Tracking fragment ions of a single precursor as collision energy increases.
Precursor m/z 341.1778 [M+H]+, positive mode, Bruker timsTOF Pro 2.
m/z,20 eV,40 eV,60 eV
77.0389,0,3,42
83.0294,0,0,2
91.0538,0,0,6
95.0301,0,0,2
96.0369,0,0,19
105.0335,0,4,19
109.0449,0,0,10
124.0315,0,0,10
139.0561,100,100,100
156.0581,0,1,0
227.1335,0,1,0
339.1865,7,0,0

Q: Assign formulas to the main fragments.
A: 139.0561 C8H8FO+; 109.0449 C7H6F+; 105.0335 C7H5O+; 96.0369 C6H5F+; 77.0389 C6H5+
Q: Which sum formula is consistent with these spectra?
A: C19H21FN4O
Q: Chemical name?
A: 6-(4-{[(3-fluoro-4-methoxyphenyl)methyl]amino}piperidin-1-yl)pyridine-3-carbonitrile
Q: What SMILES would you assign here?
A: COc1ccc(CNC2CCN(c3ccc(C#N)cn3)CC2)cc1F
